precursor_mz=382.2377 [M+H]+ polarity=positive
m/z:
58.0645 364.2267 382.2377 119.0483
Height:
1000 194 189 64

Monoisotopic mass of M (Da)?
381.2304
Formula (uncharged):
C24H31NO3
Peak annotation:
364.2267 C24H30NO2+, 58.0645 C3H8N+
Which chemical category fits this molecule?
Phenylpropanoids and polyketides > Depsides and depsidones
So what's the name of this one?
Ansofaxine
Candidate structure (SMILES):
Cc1ccc(C(=O)Oc2ccc(C(CN(C)C)C3(O)CCCCC3)cc2)cc1
Instrument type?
Orbitrap ID-X
Collision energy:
20% (normalized)
